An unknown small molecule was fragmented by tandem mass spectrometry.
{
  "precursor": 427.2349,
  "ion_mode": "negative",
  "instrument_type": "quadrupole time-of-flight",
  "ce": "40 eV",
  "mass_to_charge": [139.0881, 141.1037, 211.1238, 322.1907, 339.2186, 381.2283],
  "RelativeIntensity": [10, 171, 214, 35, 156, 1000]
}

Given [M+HCOO]-, one obtains M = 427.2349 - 44.9982 = 382.2367 Da.
Formula: C22H30N4O2, -0.5 ppm, RDBE 10 (one of 41 candidates at 10 ppm).
Major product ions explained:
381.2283 C22H29N4O2-, loss of formic acid from the adduct (CH2O2)
339.2186 C20H27N4O-, loss of C3H4O3
322.1907 C20H24N3O-, loss of C3H7NO3
211.1238 C14H15N2-, loss of C9H16N2O4
141.1037 C7H13N2O-, loss of C16H18N2O3
Substructures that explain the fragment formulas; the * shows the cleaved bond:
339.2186 *NC1CCCN(C(=O)CN2CCC(c3c[nH]c4ccccc34)CC2)C1
322.1907 *C1CCCN(C(=O)CN2CCC(c3c[nH]c4ccccc34)CC2)C1
211.1238 *CN1CCC(c2c[nH]c3ccccc23)CC1
141.1037 *N1CCCC(NC(C)=O)C1
So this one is N-(1-{2-[4-(1H-indol-3-yl)piperidin-1-yl]acetyl}piperidin-3-yl)acetamide, C22H30N4O2, with SMILES CC(=O)NC1CCCN(C(=O)CN2CCC(c3c[nH]c4ccccc34)CC2)C1.
